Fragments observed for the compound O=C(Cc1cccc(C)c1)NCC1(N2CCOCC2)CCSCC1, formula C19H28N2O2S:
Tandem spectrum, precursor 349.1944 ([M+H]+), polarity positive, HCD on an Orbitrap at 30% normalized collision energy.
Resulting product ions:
[88.0753,50] (C4H10NO+)|[105.0696,7] (C8H9+)|[113.0415,31] (C6H9S+)|[130.0681,86] (C6H12NS+)|[150.0910,3] (C9H12NO+)|[262.1259,100] (C15H20NOS+)|[349.1936,24] (C19H29N2O2S+)
